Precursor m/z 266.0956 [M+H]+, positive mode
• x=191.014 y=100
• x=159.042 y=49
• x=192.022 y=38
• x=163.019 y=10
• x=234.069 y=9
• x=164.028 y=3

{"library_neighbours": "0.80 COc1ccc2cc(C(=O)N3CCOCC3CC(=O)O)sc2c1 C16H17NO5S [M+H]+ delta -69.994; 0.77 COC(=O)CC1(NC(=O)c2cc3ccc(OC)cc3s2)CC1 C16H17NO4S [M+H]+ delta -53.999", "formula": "C12H15N3O2S", "fragments": "234.069 C11H12N3OS+, 192.022 C8H6N3OS+, 191.014 C8H5N3OS+, 163.019 C7H5N3S+, 159.042 C8H5N3O+", "smiles": "CCCSc1ccc2nc(NC(=O)OC)[nH]c2c1", "name": "albendazole", "instrument": "Orbitrap ID-X", "collision_energy": "NCE 60"}
